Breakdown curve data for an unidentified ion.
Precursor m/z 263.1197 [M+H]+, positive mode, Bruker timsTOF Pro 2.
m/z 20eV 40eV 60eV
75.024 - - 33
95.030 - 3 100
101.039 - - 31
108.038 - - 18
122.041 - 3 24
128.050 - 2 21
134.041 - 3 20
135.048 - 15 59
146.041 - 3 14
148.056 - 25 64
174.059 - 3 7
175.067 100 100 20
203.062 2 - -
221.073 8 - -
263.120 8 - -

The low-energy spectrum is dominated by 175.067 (C10H8FN2+), the high-energy spectrum by 95.030 (C6H4F+).
- Can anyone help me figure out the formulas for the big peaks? 175.067 C10H8FN2+, 146.041 C9H5FN+, 128.050 C9H6N+, 95.030 C6H4F+
- Give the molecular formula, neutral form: C14H15FN2O2
- Write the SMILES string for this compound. CCCOC(=O)Cc1ccn(-c2ccc(F)cc2)n1
